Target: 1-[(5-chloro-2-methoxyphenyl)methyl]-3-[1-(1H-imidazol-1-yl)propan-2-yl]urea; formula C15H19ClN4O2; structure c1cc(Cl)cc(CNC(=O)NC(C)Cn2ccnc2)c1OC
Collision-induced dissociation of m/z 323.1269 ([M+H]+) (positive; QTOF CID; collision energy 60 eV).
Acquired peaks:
89.039   246 (C7H5+); 91.054   101 (C7H7+); 99.000   91 (C5H4Cl+); 125.016   1000 (C7H6Cl+); 155.026   59 (C8H8ClO+)
